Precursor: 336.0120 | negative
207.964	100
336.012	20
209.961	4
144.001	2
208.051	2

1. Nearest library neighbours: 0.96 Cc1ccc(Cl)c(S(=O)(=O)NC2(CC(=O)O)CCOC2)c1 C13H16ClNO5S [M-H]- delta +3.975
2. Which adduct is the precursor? [M-H]-
3. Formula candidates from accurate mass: C12H13ClFNO5S (+1.7 ppm), C12H16ClNO4S2 (-4.9 ppm), C15H12ClNO4S (+5.1 ppm), C16H2F3N5O (-5.5 ppm), C13H5F6NO3 (+5.7 ppm); 100 CHNOPSFCl formulas within 10 ppm
4. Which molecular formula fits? C12H13ClFNO5S
5. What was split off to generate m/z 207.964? C6H8O3
6. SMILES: c1(Cl)ccc(F)cc1S(=O)(=O)NC1(CC(=O)O)CCOC1
7. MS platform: Bruker timsTOF Pro 2
8. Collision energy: 20 eV
9. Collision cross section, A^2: 163.6
